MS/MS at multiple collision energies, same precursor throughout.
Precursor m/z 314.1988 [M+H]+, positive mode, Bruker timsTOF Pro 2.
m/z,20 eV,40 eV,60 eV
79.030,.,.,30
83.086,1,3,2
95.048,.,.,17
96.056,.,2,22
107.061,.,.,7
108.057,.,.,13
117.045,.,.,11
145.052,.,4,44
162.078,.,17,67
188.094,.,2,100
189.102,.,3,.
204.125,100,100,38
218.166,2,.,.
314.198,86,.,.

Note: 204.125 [C10H14N5+] is the top peak at low CE, replaced by 188.094 [C9H10N5+] once the energy is high.
Q: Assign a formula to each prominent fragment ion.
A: 204.125 C10H14N5+; 188.094 C9H10N5+; 162.078 C7H8N5+; 145.052 C7H5N4+; 95.048 C6H7O+; 79.030 C4H3N2+
Q: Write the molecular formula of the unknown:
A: C17H23N5O
Q: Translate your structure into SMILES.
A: c1(C(C)C)cc(NC(=O)C2CC(C)(C)C2)n(-c2ncccn2)n1
